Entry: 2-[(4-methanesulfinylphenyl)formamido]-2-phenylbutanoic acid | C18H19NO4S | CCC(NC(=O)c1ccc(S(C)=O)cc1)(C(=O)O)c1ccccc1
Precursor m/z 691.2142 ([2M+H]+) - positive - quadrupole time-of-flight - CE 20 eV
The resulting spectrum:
184.0381 3% | 184.0423 11% | 328.1008 2% | 346.1105 100%
